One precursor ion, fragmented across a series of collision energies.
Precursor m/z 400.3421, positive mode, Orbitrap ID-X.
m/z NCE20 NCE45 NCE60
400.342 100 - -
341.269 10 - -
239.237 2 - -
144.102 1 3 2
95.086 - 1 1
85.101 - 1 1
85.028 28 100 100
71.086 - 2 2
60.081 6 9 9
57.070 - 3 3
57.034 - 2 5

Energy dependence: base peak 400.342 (C23H46NO4+) at low CE -> 85.028 (C4H5O2+) at high CE.
Question: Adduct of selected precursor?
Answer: [M]+
Question: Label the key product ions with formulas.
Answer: 85.028 C4H5O2+
Question: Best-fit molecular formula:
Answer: C23H46NO4+
Question: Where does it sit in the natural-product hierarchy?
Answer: Fatty acids; Fatty esters; Fatty acyl carnitines
Question: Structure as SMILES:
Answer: CCCCCCCCCCCCCCCC(=O)OC(CC(=O)O)C[N+](C)(C)C
Question: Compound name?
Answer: Palmitoylcarnitine
Question: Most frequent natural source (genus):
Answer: Homo
